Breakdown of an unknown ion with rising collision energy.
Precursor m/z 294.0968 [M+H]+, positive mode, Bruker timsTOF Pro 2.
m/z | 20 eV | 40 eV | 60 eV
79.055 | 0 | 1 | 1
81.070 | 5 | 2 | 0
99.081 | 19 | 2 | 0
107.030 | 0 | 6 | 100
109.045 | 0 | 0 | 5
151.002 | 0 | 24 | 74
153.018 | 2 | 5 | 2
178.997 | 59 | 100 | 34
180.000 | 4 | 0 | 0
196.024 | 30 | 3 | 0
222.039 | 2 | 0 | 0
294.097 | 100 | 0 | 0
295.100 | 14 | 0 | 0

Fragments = 196.024 C9H7FNOS+, 178.997 C9H4FOS+, 151.002 C8H4FS+, 99.081 C6H11O+
Formula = C15H16FNO2S
Name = 4-fluoro-N-[1-(oxolan-2-yl)ethyl]-1-benzothiophene-2-carboxamide
Smiles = CC(NC(=O)c1cc2c(F)cccc2s1)C1CCCO1
